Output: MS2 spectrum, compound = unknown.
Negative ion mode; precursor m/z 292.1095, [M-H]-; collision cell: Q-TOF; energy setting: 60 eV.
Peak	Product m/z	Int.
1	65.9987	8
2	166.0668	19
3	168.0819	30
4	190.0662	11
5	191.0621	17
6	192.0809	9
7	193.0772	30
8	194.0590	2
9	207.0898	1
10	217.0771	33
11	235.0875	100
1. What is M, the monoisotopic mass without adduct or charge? 293.1164
2. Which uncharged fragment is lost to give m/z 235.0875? C2H3NO
3. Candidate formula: C17H15N3O2
4. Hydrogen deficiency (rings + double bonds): 12
5. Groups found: amide; benzene ring; pyrimidine
6. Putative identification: N-methyl-2-(4-oxo-6-phenyl-3,4-dihydroquinazolin-2-yl)acetamide
7. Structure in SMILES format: CNC(=O)Cc1nc2ccc(-c3ccccc3)cc2c(=O)[nH]1
